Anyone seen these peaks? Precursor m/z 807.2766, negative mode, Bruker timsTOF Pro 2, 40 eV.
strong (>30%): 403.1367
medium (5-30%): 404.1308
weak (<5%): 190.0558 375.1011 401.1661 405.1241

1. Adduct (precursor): [2M-H]-
2. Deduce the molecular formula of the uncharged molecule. C20H24N2O5S
3. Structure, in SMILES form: CCN(CC)S(=O)(=O)c1cccc(C(=O)NCc2ccc(C(=O)OC)cc2)c1
